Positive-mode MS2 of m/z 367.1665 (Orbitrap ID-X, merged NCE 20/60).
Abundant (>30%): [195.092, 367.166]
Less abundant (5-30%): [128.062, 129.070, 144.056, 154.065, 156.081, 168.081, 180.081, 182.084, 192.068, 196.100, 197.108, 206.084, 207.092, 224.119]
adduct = [M+H]+
formula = C22H18N6
smiles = Cc1cc(C=CC#N)cc(C)c1Nc1ccnc(Nc2ccc(C#N)cc2)n1
name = Rilpivirine
